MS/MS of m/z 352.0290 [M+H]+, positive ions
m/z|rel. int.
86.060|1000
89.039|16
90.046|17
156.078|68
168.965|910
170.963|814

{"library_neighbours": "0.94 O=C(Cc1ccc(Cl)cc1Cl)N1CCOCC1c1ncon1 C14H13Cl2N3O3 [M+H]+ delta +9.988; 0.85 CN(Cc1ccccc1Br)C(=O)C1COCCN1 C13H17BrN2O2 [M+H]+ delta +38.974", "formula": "C14H14BrN3O3", "fragments": "168.965 C7H6Br+, 156.078 C6H10N3O2+, 86.060 C4H8NO+", "smiles": "C(=O)(Cc1ccccc1Br)N1CCOCC1c1ncon1", "instrument": "Bruker timsTOF Pro 2", "collision_energy": "40 eV", "ccs": "164.9"}
